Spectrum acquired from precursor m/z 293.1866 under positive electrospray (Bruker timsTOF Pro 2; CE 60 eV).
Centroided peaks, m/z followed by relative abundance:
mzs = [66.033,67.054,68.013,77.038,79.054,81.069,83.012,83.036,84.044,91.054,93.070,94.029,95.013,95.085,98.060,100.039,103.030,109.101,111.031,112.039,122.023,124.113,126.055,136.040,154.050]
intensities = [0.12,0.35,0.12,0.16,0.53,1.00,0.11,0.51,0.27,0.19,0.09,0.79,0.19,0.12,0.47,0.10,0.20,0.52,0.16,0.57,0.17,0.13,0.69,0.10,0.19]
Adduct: [M+H]+
Candidate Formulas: C16H24N2O3 (+2.2 ppm), C16H24F4 (-7.2 ppm), C9H21FN8O2 (+7.4 ppm), C16H27ClF2 (+8.2 ppm); 13 CHNOPSFCl formulas within 10 ppm
Formula: C16H24N2O3
Fragments: 126.055 C6H8NO2+, 112.039 C5H6NO2+, 109.101 C8H13+, 98.060 C5H8NO+, 94.029 C5H4NO+, 83.036 C4H5NO+, 81.069 C6H9+, 79.054 C6H7+
Rdbe: 6
Smiles: COc1cc(CCC(=O)N2CC(C)(C)C3CCCC32)on1
